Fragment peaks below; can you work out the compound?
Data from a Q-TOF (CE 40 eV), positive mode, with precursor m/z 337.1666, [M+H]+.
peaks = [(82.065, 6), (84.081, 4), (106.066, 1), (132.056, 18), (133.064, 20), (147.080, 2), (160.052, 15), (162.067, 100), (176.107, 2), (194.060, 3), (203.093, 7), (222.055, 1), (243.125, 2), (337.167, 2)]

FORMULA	C19H20N4O2
SMILES	Cc1[nH]nc2ncc(C(=O)N3CCC(Oc4ccccc4)CC3)cc12
